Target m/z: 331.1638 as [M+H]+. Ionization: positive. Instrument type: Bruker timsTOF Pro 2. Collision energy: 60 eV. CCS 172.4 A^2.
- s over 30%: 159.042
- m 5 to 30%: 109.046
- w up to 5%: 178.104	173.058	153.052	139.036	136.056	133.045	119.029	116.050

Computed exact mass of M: 330.1555. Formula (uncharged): C16H21F3N2O2. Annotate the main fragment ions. 153.052 C9H7F2+. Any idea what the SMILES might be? CCC(=O)NCC(=O)NCC(C)(C)c1cccc(C(F)(F)F)c1.
